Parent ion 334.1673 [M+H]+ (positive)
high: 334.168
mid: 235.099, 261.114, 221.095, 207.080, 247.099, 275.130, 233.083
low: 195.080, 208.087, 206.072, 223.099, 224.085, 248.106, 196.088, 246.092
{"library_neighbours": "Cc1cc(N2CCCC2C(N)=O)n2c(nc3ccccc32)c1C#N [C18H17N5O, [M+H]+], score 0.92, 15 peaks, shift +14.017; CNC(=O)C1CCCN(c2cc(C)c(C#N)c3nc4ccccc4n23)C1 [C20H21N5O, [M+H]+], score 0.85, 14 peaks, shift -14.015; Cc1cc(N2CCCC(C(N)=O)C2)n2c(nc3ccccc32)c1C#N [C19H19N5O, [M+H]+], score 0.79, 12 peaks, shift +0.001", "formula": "C19H19N5O", "smiles": "CNC(=O)C1CCCN1c1cc(C)c(C#N)c2nc3ccccc3n12", "instrument": "Bruker timsTOF Pro 2", "collision_energy": "stepped 20/40/60 eV", "ccs": "179.4"}
